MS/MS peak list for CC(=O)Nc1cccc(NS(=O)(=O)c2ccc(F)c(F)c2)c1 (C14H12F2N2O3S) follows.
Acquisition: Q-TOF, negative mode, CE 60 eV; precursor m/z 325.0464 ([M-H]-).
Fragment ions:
66.0357[7]; 89.0037[2]; 90.0353[4]; 93.0148[3]; 106.0303[3]; 107.0623[100]; 113.0211[16]; 128.0319[12]; 129.0159[3]; 133.0405[3]; 147.0572[5]; 149.0724[10]; 191.9933[3]; 217.0580[5].
CCS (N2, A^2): 168.8
